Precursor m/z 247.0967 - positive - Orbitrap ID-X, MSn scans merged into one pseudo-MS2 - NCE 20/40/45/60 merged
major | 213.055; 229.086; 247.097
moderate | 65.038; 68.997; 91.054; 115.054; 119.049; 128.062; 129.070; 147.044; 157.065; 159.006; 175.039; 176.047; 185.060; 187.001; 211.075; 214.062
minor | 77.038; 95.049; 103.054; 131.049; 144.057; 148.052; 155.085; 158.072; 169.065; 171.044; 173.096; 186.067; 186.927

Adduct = [M+H]+
Candidate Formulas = C14H14O4 (+0.9 ppm), C9H17F3O2S (-2.9 ppm), C15H10N4 (-4.6 ppm); 9 CHNOPSFCl formulas within 5 ppm
Formula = C14H14O4
Fragments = 229.086 C14H13O3+; 213.055 C13H9O3+; 175.039 C10H7O3+
Diagnostic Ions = 91.054 = benzyl/tropylium
Rdbe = 8
Name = Decursinol, (-)-
Smiles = CC1(C)Oc2cc3oc(=O)ccc3cc2CC1O
Reported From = Angelica gigas, Phlojodicarpus villosus
